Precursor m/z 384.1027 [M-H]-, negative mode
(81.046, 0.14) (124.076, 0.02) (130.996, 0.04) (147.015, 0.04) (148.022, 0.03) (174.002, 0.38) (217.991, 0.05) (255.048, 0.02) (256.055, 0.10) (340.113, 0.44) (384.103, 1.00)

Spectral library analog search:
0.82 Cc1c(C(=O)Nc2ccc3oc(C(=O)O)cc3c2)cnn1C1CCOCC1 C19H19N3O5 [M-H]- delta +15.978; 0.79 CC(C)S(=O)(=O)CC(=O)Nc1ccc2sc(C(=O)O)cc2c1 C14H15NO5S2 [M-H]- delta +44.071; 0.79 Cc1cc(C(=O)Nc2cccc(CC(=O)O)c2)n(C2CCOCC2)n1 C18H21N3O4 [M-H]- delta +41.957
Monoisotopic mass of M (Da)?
385.1096
Formula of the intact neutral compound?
C19H19N3O4S
Groups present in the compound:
carboxylic acid; amide; benzene ring; thiophene; pyrazole
Proposed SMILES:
Cc1cc(C(=O)Nc2ccc3sc(C(=O)O)cc3c2)n(C2CCOCC2)n1
MS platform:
Bruker timsTOF Pro 2
Energy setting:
20/40/60 eV combined
Collision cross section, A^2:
199.5
